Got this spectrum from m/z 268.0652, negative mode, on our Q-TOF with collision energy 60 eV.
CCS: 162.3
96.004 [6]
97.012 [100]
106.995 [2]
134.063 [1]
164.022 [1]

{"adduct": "[M-H]-", "formula": "C12H15NO4S", "groups": "carboxylic acid; amide; morpholine; thiophene", "smiles": "Cc1cscc1C(=O)N1CCOC(CC(=O)O)C1"}
